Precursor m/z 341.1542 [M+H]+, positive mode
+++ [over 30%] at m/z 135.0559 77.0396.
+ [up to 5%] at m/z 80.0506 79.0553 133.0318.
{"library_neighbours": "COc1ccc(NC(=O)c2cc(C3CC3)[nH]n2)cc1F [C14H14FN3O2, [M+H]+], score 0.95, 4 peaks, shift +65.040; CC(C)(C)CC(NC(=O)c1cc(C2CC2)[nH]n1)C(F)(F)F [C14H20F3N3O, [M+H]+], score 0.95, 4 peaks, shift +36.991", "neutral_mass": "340.1457", "candidate_formulas": "C21H21FO3 (-1.6 ppm), C16H24N2O4S (+3.7 ppm), C16H24F4OS (-4.3 ppm), C16H25ClN4S (-5.7 ppm), C12H26FN4O2PS (-8.5 ppm); 57 CHNOPSFCl formulas within 10 ppm", "formula": "C16H24N2O4S", "fragments": "135.0559 C7H7N2O+", "smiles": "CC(C)(C)n1nc(C(=O)OC2CCCS(=O)(=O)C2)cc1C1CC1", "instrument": "Bruker timsTOF Pro 2", "collision_energy": "60 eV"}
